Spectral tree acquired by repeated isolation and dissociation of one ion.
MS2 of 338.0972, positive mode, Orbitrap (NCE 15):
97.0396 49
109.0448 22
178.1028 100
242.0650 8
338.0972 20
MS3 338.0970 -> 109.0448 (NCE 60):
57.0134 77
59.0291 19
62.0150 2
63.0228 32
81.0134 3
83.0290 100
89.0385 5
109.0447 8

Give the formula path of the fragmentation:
C15H17FN3O3S+ -(C8H11N3O3S)-> C7H6F+
Which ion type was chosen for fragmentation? [M+H]+
What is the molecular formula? C15H16FN3O3S
Any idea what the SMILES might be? O=S(=O)(Cc1cccc(F)c1)N1CCC(Oc2cccnn2)C1
